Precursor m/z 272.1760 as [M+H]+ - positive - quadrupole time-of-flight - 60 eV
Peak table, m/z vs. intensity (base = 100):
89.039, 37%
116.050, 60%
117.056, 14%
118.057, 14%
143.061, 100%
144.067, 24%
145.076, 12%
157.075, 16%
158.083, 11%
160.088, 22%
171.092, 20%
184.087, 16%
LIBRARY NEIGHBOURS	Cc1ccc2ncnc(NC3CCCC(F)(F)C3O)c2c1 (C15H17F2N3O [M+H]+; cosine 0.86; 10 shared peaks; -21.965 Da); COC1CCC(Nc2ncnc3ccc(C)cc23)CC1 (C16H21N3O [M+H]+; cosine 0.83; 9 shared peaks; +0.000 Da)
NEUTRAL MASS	271.1685
CANDIDATE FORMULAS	C16H21N3O (+1.0 ppm), C14H26NO2P (-5.1 ppm), C15H26ClNO (-5.8 ppm), C9H18FN9 (+6.7 ppm); 8 CHNOPSFCl formulas within 10 ppm
FORMULA	C16H21N3O
SMILES	CCOC1CCCC1Nc1ncnc2ccc(C)cc12
